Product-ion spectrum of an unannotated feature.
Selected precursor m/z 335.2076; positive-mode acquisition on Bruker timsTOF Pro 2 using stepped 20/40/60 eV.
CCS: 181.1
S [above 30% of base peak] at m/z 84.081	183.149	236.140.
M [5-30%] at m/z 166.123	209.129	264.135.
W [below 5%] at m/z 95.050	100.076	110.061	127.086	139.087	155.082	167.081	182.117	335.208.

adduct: [M+H]+
formula: C17H26N4O3
name: N-(cyclopropylmethyl)-1-{[(5-ethyl-3-methyl-1,2-oxazol-4-yl)carbamoyl]amino}cyclopentane-1-carboxamide
smiles: C1CCCC1(NC(=O)Nc1c(C)noc1CC)C(=O)NCC1CC1
